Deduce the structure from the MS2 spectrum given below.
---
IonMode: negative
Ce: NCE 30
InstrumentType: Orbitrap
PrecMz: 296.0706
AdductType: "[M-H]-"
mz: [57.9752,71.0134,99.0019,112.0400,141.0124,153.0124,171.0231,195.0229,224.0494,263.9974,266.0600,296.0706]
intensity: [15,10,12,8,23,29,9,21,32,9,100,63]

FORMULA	C12H15N3O4S
GROUPS	amide, alcohol, thiazole
SMILES	CC(=O)N1CC(C(=O)Nc2ncc(C3(O)COC3)s2)C1
